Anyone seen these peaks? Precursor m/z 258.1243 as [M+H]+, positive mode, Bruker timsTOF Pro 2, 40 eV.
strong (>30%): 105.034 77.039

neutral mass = 257.1164
precursor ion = C14H16N3O2+
fragments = 105.034 C7H5O+; 77.039 C6H5+
diagnostic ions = 105.034 = benzoyl; 77.039 = phenyl
formula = C14H15N3O2
rdbe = 9
groups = amide, benzene ring, piperidine
smiles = o1cnc(C2CCCN(C(=O)c3ccccc3)C2)n1
